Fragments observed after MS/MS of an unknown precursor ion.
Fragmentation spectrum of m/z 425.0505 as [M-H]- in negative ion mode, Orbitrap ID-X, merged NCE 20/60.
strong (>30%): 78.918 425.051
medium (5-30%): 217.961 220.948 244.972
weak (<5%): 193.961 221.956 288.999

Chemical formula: C21H19BrN2O3. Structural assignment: O=C(c1c[nH]c2ccc(Br)cc12)C1CCCN1C(=O)OCc1ccccc1. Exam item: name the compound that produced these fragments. benzyl 2-(5-bromo-1H-indole-3-carbonyl)pyrrolidine-1-carboxylate.
